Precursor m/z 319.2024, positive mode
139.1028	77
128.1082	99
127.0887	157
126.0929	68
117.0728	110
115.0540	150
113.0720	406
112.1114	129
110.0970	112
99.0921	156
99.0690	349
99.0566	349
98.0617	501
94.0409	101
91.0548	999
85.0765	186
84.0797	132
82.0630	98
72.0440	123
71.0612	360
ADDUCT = [M+H]+
NEUTRAL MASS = 318.1943
FORMULA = C18H26N2O3
FRAGMENTS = 113.0720 C5H9N2O+; 98.0617 C5H8NO+; 91.0548 C7H7+
SMILES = CCCCC1C(=O)NCCN1C(=O)C(C)Oc1cccc(C)c1
INSTRUMENT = Bruker timsTOF Pro 2
COLLISION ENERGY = 60 eV
CCS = 179.2
